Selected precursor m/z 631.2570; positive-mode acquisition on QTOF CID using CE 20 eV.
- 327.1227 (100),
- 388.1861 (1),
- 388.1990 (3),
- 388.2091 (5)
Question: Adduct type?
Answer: [2M+Na]+
Question: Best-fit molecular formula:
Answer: C15H17FN4O2
Question: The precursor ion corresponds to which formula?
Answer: C30H34F2N8NaO4+
